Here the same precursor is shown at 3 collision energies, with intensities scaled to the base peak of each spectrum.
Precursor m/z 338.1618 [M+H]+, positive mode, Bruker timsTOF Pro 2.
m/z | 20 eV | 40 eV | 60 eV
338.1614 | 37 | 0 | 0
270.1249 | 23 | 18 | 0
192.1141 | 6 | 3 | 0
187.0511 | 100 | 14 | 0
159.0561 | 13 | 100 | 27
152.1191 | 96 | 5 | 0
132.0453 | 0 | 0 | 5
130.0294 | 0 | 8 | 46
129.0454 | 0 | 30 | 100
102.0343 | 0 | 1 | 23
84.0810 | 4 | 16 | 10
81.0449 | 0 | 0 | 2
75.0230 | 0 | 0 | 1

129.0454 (C8H5N2+) becomes the base peak at high energy, while 187.0511 (C10H7N2O2+) holds that role at low energy.
{"fragments": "270.1249 C15H16N3O2+, 187.0511 C10H7N2O2+, 159.0561 C9H7N2O+, 152.1191 C8H14N3+, 130.0294 C8H4NO+, 129.0454 C8H5N2+, 102.0343 C7H4N+, 84.0810 C5H10N+", "formula": "C18H19N5O2", "smiles": "O=C(Cn1cnc2ccccc2c1=O)N1CCCC1Cn1cccn1"}
